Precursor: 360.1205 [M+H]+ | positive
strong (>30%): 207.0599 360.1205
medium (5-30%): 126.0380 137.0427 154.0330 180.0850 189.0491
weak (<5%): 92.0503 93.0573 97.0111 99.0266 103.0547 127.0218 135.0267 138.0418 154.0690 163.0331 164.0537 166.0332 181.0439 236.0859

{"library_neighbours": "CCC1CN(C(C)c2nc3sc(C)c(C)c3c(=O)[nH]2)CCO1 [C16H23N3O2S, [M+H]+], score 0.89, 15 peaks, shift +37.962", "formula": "C18H21N3OS2", "fragments": "207.0599 C10H11N2OS+; 189.0491 C10H9N2S+; 180.0850 C10H14NS+; 137.0427 C8H9S+; 126.0380 C6H8NS+", "smiles": "Cc1sc2nc(C(C)N3CCCC3c3ccsc3)[nH]c(=O)c2c1C", "instrument": "Bruker timsTOF Pro 2", "collision_energy": "20/40/60 eV combined", "ccs": "182.9"}
